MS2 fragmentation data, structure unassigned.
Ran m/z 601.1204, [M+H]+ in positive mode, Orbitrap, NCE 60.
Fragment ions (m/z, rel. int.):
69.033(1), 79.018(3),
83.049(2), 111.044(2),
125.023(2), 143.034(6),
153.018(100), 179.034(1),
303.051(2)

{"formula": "C28H24O15", "class": "Flavonoid glycosides", "name": "2''-O-Galloylquercitrin", "smiles": "CC1OC(Oc2c(-c3ccc(O)c(O)c3)oc3cc(O)cc(O)c3c2=O)C(OC(=O)c2cc(O)c(O)c(O)c2)C(O)C1O", "main_family": "Polygonaceae"}
